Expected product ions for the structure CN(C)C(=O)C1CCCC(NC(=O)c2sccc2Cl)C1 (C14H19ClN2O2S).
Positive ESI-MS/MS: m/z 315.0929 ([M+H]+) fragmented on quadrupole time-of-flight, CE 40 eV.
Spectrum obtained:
M/Z	Int. [%]
72.0446	73
81.0702	16
144.9515	52
154.1232	100
161.9782	24
242.0406	6
CCS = 169.5
